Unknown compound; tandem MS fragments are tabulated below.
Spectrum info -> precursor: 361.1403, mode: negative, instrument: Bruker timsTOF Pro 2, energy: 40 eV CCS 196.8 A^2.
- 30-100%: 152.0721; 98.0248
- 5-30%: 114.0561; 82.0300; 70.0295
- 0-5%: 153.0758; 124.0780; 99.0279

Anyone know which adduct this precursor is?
[M-H]-
What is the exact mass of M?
362.1478
Can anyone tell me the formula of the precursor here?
C18H21N2O6-
Which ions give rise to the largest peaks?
152.0721 C8H10NO2-, 114.0561 C5H8NO2-, 98.0248 C4H4NO2-, 82.0300 C4H4NO-, 70.0295 C3H4NO-
Formula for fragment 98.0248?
C4H4NO2-
Going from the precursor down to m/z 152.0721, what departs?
C10H11NO4
Composition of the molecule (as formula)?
C18H22N2O6
How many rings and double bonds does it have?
9
Which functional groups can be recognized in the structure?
carboxylic acid, amide, lactam, methoxy, benzene ring, pyrrolidine
Can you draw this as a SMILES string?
COc1ccc(N2CC(C(=O)N3CCC(C(=O)O)C3)CC2=O)cc1OC
